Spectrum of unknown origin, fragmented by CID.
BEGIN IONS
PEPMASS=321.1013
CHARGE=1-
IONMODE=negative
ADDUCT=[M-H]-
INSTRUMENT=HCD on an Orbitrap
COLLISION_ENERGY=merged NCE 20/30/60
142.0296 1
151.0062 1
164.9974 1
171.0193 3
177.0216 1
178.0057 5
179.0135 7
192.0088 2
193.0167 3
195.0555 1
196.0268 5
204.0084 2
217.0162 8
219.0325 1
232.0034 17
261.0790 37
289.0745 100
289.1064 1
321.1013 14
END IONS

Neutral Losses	CH4O (methanol) to 289.0745
Formula	C16H19ClN2O3
Groups	ester; methoxy; benzene ring; pyridine; aryl chloride
Name	METHYL 8-CHLORO-4-[(3-METHYLBUTYL)AMINO]-2-OXO-1,2-DIHYDROQUINOLINE-3-CARBOXYLATE
Smiles	O=C(OC)c1c(NCCC(C)C)c2cccc(Cl)c2[nH]c1=O
